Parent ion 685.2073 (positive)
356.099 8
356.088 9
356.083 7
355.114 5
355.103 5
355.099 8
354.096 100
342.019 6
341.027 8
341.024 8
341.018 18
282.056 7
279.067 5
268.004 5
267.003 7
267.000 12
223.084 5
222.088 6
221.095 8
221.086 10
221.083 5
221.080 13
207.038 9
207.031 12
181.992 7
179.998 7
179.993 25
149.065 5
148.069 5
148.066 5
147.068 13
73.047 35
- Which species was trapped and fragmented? [2M+Na]+
- Deduce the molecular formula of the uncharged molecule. C17H18ClN3O2
- Suggested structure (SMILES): N1(c2cn[nH]c(=O)c2Cl)CC=C(c2ccc(OCC)cc2)CC1
- Instrument: Bruker timsTOF Pro 2
- Energy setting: 60 eV
- CCS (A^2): 275.6
